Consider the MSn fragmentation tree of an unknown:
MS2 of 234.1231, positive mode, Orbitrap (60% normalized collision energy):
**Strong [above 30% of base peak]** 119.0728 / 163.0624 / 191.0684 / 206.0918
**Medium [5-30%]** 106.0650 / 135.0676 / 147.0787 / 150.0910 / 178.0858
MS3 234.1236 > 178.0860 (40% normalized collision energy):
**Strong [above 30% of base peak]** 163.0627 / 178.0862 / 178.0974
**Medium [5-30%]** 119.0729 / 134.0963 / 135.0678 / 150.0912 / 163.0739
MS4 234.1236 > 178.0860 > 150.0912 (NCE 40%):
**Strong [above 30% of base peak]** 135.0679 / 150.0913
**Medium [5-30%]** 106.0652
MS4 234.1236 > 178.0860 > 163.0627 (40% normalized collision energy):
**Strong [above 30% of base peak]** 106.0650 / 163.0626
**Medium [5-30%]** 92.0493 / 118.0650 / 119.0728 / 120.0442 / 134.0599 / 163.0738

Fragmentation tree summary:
C12H16N3O2+ -(C2H4N2)-> C10H12NO2+ -(CO)-> C9H12NO+
C12H16N3O2+ -(C2H4N2)-> C10H12NO2+ -(CH3)-> C9H9NO2+
- Adduct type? [M+H]+
- Anyone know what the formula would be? C12H15N3O2
- What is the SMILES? CCc1cc(C(=O)O)c2c(C)nn(CC)c2n1
